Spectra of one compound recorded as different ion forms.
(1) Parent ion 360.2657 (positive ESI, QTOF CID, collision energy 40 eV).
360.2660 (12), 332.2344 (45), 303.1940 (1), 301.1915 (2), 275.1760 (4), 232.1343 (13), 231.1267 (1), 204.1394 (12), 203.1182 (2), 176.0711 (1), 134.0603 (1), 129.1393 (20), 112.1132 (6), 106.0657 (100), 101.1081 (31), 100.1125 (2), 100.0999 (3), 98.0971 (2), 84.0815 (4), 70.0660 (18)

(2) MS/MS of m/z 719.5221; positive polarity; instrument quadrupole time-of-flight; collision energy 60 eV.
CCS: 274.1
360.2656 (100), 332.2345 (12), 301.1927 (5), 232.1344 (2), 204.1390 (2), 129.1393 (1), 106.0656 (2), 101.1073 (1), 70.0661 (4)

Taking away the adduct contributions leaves 359.2584 from 360.2657 as [M+H]+, 359.2574 from 719.5221 as [2M+H]+.
- State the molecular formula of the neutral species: C21H33N3O2
- Assign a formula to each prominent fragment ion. from the [2M+H]+ precursor, 360.2656 C21H34N3O2+, 332.2345 C19H30N3O2+, 301.1927 C18H25N2O2+, 70.0661 C4H8N+
- Which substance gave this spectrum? N-[4-(2-{3-[ethyl(methyl)amino]pyrrolidin-1-yl}-2-oxoethyl)phenyl]-3,3-dimethylbutanamide
- Proposed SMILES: CCN(C)C1CCN(C(=O)Cc2ccc(NC(=O)CC(C)(C)C)cc2)C1
